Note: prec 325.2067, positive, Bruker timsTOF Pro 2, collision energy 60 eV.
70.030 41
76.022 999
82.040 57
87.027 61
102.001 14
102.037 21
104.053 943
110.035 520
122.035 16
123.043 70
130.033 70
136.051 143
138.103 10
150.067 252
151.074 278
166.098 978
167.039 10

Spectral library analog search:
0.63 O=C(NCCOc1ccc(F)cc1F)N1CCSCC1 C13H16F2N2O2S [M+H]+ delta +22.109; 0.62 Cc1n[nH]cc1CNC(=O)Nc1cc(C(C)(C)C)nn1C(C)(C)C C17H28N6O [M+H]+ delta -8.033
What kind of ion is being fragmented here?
[M+H]+
Formula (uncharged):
C16H28N4OS
Rings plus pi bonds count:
5
Structure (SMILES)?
CC(C)(C)c1cc(NC(=O)N2CCSCC2)n(C(C)(C)C)n1
